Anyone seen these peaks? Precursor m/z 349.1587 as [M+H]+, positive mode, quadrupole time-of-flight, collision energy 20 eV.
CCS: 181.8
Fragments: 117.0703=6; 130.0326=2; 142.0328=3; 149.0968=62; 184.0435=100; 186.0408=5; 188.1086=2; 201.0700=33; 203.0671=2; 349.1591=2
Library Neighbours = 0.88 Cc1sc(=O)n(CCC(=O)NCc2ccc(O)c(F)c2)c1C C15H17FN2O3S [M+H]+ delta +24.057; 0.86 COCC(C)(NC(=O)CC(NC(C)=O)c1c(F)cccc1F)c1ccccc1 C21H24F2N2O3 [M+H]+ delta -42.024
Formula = C18H24N2O3S
Smiles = COCC(C)(NC(=O)CCn1c(C)c(C)sc1=O)c1ccccc1
